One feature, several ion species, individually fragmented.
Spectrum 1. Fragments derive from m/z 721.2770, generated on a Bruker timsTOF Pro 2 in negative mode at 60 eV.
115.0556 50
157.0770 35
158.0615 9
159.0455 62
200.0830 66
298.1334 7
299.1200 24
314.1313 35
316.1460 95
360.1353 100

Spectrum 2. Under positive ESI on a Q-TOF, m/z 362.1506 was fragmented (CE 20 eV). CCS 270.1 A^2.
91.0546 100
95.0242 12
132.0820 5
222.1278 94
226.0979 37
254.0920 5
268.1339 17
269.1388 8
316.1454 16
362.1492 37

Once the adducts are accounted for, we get 361.1421 from 721.2770 as [2M-H]-; 361.1433 from 362.1506 as [M+H]+.
Formula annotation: C21H19N3O3
Top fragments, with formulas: from the [2M-H]- precursor, 360.1353 C21H18N3O3-; 316.1460 C20H18N3O-; 200.0830 C11H10N3O-; 159.0455 C10H7O2-; 115.0556 C9H7-
Structure, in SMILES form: O=C(NC1(C(=O)O)Cc2ccccc2C1)c1cnn(Cc2ccccc2)c1
